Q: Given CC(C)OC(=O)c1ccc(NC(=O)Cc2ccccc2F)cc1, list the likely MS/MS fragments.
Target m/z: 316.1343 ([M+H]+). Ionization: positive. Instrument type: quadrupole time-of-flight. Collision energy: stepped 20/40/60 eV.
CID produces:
- Abundant (above 30% of base peak): 94.065 [C6H8N+],109.045 [C7H6F+],230.098 [C14H13FNO+],274.088 [C15H13FNO3+],316.135 [C18H19FNO3+]
- Less abundant (5-30%): 77.039 [C6H5+],83.029,120.045 [C7H6NO+],138.055 [C7H8NO2+]
- Low abundance (below 5%): 92.050,93.058 [C6H7N+],256.077 [C15H11FNO2+]
CCS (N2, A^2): 181.7
